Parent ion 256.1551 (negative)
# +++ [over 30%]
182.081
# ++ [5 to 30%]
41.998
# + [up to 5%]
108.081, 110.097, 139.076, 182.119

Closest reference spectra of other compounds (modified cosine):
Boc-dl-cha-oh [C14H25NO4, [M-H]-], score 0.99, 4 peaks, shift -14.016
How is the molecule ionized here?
[M-H]-
Based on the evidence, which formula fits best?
C13H23NO4
functional_groups:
carboxylic acid; carbamate
Connectivity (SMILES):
CC(C)(C)OC(=O)NC(CC1CCCC1)C(=O)O
Which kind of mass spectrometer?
Orbitrap ID-X
Energy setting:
NCE 20
